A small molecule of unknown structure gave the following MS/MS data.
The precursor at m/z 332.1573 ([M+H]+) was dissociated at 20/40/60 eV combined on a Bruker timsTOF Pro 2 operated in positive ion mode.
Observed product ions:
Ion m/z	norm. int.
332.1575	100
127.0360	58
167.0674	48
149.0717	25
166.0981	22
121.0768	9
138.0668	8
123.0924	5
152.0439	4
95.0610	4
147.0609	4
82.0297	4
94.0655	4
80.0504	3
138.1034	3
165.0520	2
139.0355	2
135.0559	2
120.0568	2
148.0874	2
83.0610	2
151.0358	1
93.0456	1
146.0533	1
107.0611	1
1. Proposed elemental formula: C18H19F2N3O
2. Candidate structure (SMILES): Cn1cc(C(=O)NC2CCCc3c(F)cc(F)cc32)c(C2CC2)n1
